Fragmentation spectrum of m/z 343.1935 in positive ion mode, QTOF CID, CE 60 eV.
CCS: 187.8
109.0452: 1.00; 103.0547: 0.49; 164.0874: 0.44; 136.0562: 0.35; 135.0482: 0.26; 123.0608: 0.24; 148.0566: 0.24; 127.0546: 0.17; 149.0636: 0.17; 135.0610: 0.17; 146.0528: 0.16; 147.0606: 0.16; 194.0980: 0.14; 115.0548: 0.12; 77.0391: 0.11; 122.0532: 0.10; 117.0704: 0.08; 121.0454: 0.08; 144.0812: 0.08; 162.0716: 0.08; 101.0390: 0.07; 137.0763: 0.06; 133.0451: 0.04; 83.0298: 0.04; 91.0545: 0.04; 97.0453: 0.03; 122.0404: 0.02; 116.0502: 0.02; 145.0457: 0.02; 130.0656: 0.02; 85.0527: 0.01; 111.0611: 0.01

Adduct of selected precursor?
[M+H]+
Exact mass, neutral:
342.1856
Formulas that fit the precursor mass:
C19H23FN4O (+1.9 ppm), C19H31FS2 (+3.2 ppm), C12H28FN4O4P (+8.8 ppm); 42 CHNOPSFCl formulas within 10 ppm
What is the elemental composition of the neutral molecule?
C19H23FN4O
Annotate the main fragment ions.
164.0874 C10H11FN+; 136.0562 C8H7FN+; 135.0482 C8H6FN+; 109.0452 C7H6F+; 103.0547 C8H7+
Neutral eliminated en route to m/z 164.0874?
C9H13N3O
Informative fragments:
109.0452 = fluorobenzyl
Resolved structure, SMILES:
Fc1cccc(C2CN(Cc3nnc(C4CC4)n3C3CC3)CCO2)c1
